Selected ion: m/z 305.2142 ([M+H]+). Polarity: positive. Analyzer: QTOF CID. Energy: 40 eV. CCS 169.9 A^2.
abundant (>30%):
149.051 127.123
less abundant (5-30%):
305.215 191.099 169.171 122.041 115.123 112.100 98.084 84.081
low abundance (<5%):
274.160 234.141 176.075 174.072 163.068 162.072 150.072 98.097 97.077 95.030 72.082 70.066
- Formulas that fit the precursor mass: C17H25FN4 (+2.0 ppm), C16H29FO4 (+6.4 ppm), C14H29FN4S (-9.1 ppm); 9 CHNOPSFCl formulas within 10 ppm
- what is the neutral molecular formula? C17H25FN4
- 2D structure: CCN1CCN(CC(C)CNc2ccc(F)cc2C#N)CC1
